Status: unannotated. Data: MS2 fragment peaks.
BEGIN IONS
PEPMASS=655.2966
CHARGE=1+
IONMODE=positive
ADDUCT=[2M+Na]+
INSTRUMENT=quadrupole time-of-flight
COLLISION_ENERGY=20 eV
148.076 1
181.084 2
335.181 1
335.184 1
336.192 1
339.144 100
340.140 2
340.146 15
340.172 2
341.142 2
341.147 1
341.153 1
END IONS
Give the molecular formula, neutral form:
C16H20N4O3
Propose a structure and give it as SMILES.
CCC(NC(=O)c1cccc(C(=O)O)n1)c1c(C)nn(C)c1C
What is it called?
6-{[1-(1,3,5-trimethyl-1H-pyrazol-4-yl)propyl]carbamoyl}pyridine-2-carboxylic acid
